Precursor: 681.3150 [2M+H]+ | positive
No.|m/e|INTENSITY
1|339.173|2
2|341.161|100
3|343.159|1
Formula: C18H20N4O3
Rdbe: 11
Instrument: Bruker timsTOF Pro 2
Collision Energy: 20 eV
Ccs: 260.4
